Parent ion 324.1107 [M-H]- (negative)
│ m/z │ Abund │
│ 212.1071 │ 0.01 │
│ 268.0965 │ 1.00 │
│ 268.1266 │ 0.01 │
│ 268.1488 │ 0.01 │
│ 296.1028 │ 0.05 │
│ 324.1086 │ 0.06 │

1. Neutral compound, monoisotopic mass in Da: 325.1175
2. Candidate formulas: C13H24FNO3S2 (-0.6 ppm), C15H23Cl2F2N (+1.3 ppm), C16H15N5O3 (+1.5 ppm), C13H19ClF3N3O (+3.4 ppm), C14H20N3O4P (-3.6 ppm); 23 CHNOPSFCl formulas within 5 ppm
3. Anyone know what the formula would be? C16H15N5O3
4. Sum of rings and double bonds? 12
5. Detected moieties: ketone, benzene ring, pyridine
6. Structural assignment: CC1n2c(=O)c(C(=O)c3nn[nH]n3)c(O)c3cccc(c32)C1(C)C
7. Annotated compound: 6-hydroxy-1,1,2-trimethyl-5-(1H-tetraazol-5-ylcarbonyl)-1,2-dihydro-4H-pyrrolo[3,2,1-ij]quinolin-4-one
8. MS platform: Orbitrap ID-X
9. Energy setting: NCE 20%
